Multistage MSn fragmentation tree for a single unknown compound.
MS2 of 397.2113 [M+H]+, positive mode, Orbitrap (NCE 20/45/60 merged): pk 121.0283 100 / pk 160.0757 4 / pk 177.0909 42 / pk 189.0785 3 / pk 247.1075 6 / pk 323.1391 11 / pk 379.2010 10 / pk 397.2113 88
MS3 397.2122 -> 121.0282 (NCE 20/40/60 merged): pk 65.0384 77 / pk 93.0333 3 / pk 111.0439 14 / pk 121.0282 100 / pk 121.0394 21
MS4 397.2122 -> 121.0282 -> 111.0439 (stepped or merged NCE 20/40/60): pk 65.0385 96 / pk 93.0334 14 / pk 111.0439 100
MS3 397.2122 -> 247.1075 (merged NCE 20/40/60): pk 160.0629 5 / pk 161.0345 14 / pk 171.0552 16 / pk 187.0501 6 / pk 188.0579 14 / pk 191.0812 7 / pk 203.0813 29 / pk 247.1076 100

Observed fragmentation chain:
C23H29N2O4+ -(C16H24N2O2)-> C7H5O2+
C23H29N2O4+ -(C10H14O)-> C13H15N2O3+
Formula: C23H28N2O4
What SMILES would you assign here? c1(N2CCCCC2=O)cc(NC(=O)c2ccc(OCCCC)cc2)ccc1OC
